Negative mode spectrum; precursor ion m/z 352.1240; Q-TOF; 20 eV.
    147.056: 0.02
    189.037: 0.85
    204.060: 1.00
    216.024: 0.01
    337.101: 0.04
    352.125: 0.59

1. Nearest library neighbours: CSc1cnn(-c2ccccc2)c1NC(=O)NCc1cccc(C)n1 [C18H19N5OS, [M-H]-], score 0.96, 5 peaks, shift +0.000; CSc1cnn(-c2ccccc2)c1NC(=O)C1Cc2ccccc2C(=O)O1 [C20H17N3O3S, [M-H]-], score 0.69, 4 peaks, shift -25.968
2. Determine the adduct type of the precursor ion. [M-H]-
3. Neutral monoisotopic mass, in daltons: 353.1310
4. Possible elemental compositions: C18H19N5OS (+0.7 ppm), C9H23Cl2F2N7O (+1.0 ppm), C8H23ClF2N7O2P (+1.5 ppm), C13H23NO10 (-2.6 ppm), C12H21F2N5O3S (-5.8 ppm); 68 CHNOPSFCl formulas within 10 ppm
5. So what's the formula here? C18H19N5OS
6. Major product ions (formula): 337.101 C17H15N5OS-, 204.060 C10H10N3S-
7. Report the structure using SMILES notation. CSc1cnn(-c2ccccc2)c1NC(=O)NC(C)c1ccccn1
